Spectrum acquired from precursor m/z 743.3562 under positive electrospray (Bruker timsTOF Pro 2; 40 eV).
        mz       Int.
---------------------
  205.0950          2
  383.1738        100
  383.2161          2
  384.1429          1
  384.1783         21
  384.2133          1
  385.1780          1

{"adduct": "[2M+Na]+", "neutral_mass": "360.1838", "formula": "C23H24N2O2", "groups": "amide, lactam, benzene ring", "smiles": "O=C1CCCC(C(=O)NCC2CC3c4ccccc4C2c2ccccc23)N1"}
